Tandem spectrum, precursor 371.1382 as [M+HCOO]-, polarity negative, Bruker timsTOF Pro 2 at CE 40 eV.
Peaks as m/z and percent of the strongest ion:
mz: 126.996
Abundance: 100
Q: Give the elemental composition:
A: C16H23ClN2O3
Q: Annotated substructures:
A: alcohol, urea, benzene ring, piperidine, aryl chloride
Q: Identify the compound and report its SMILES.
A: CC(CNC(=O)N1CCCC(CO)C1)Oc1ccc(Cl)cc1
